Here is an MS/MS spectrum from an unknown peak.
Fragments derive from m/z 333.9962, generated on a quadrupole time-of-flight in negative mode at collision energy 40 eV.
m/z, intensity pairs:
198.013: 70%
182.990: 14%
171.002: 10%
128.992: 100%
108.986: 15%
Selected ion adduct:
[M-H]-
Elemental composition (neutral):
C12H11ClFNO5S
2D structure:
O=C(O)C1CS(=O)(=O)CCN1C(=O)c1ccc(Cl)c(F)c1
